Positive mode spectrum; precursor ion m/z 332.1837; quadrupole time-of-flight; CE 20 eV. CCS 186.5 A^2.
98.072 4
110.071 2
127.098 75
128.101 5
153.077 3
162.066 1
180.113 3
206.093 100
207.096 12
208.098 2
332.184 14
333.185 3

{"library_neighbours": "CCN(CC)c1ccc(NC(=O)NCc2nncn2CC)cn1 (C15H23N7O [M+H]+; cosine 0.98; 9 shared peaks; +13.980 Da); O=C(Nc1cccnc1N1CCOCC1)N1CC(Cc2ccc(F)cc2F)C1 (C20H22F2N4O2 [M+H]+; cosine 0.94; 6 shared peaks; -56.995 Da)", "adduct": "[M+H]+", "candidate_formulas": "C15H21N7O2 (+2.3 ppm), C14H26ClN5O2 (-3.3 ppm), C17H27F2NOS (-5.2 ppm); 33 CHNOPSFCl formulas within 10 ppm", "formula": "C15H21N7O2", "rdbe": "9", "groups": "urea, pyridine, morpholine", "smiles": "CCn1cnnc1CNC(=O)Nc1ccc(N2CCOCC2)nc1"}
